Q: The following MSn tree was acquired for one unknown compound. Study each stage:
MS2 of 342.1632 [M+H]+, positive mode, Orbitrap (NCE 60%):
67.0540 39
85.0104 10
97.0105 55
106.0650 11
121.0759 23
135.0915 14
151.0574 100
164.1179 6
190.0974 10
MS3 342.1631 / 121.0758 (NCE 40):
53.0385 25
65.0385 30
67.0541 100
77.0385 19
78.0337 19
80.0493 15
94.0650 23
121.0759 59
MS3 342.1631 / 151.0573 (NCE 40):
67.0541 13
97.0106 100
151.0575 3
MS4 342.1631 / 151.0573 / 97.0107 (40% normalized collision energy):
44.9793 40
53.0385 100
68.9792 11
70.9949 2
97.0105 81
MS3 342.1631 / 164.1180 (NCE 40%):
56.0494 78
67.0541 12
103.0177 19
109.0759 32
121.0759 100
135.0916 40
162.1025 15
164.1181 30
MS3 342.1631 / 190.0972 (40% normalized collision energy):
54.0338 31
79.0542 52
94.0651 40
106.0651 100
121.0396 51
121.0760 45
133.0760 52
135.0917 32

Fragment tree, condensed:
C19H24N3OS+, minus C12H15NOS gives C7H9N2+
C19H24N3OS+, minus C10H13N3O gives C9H11S+, minus C4H6 gives C5H5S+
C19H24N3OS+, minus C10H10OS gives C9H14N3+
C19H24N3OS+, minus C9H12S gives C10H12N3O+
FORMULA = C19H23N3OS
SMILES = O=C(N1CCn2nc3c(c2C1)CCC3)C1(c2cccs2)CCCC1
